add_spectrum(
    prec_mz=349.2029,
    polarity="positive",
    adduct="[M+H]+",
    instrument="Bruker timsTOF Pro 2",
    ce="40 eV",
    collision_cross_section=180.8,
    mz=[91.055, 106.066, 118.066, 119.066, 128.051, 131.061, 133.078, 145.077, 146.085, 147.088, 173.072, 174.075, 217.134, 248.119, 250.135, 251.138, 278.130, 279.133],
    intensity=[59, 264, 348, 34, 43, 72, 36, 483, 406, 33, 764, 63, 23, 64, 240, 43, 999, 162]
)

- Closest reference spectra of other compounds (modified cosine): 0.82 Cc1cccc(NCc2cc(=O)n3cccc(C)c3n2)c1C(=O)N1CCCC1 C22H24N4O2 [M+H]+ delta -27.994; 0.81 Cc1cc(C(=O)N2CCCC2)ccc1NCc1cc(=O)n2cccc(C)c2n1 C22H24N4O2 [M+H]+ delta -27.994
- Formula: C21H24N4O
- What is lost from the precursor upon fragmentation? C4H9N (pyrrolidine) to 278.130
- Characteristic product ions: 91.055 = benzyl/tropylium
- List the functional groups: amide; tertiary amine; benzene ring; pyrrolidine; imidazole
- Suggested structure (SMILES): n1c(C)n(CC(=O)Nc2ccccc2CN2CCCC2)c2ccccc12
